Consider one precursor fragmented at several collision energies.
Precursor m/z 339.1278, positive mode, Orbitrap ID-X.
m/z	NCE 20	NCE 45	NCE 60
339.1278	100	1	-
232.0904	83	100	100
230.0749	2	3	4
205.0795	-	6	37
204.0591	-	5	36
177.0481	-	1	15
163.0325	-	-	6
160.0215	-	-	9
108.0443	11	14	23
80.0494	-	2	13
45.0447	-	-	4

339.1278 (C18H19N4OS+) dominates at low energy and 232.0904 (C12H14N3S+) at high energy.
State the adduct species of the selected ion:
[M+H]+
Provide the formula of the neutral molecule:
C18H18N4OS
Structure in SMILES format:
s1c2c(c3c(N4CCOc5ncccc5C4)ncnc13)CCCC2
